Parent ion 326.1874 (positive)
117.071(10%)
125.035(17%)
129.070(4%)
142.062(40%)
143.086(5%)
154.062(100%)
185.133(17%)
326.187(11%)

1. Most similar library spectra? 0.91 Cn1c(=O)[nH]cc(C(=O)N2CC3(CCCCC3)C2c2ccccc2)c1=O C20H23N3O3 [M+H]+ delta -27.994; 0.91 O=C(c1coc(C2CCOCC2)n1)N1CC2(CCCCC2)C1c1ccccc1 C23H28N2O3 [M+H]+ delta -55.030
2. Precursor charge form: [M+H]+
3. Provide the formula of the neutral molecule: C19H23N3O2
4. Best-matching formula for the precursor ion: C19H24N3O2+
5. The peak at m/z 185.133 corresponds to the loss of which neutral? C5H7N3O2
6. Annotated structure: Cc1nnc(CC(=O)N2CC3(CCCCC3)C2c2ccccc2)o1
7. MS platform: Bruker timsTOF Pro 2
8. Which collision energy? 20 eV
